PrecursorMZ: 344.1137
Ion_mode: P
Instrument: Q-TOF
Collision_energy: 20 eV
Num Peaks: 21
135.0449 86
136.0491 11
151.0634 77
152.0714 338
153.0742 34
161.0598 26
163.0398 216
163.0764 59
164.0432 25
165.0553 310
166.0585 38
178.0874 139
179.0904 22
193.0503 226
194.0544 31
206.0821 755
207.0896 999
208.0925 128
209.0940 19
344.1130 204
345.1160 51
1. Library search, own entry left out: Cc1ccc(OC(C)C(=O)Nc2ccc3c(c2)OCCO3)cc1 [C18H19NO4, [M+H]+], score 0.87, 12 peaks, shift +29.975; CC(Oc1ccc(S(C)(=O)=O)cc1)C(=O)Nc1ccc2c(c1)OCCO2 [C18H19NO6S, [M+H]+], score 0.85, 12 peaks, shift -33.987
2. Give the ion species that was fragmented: [M+H]+
3. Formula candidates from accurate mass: C19H21NOS2 (-0.1 ppm), C18H17NO6 (+2.4 ppm), C17H12F3N5 (+5.7 ppm); 69 CHNOPSFCl formulas within 10 ppm
4. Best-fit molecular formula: C18H17NO6
5. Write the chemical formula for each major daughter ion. 207.0896 C11H13NO3+; 206.0821 C11H12NO3+; 152.0714 C8H10NO2+
6. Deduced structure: CC(Oc1ccc2c(c1)OCO2)C(=O)Nc1ccc2c(c1)OCCO2
7. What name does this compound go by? 2-(1,3-dioxaindan-5-yloxy)-N-(2,3-dihydro-1,4-benzodioxin-6-yl)propanamide
